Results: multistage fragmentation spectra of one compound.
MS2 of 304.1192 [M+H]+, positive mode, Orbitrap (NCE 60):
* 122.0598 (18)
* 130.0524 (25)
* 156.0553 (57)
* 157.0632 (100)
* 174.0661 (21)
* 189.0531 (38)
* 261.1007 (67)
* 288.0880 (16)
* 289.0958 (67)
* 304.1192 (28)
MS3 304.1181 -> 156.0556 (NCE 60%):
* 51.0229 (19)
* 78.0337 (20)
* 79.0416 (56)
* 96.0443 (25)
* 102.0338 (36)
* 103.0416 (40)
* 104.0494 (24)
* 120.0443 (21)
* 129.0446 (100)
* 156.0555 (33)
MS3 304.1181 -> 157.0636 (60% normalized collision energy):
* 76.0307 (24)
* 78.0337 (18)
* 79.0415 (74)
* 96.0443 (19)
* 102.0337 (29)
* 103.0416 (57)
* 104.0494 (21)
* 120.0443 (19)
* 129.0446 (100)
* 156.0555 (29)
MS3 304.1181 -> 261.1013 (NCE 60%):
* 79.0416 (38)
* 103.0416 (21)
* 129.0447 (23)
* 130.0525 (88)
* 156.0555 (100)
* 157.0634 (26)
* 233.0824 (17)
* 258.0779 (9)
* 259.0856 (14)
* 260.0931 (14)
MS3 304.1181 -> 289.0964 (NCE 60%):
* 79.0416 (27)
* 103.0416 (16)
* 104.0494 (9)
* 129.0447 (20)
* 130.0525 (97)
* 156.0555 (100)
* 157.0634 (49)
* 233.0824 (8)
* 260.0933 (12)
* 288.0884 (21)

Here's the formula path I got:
C17H14N5O+ -(CH3)-> C16H11N5O+
Formula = C17H13N5O
Smiles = COc1ccc(-c2nc3nccc(-c4cccnc4)n3n2)cc1
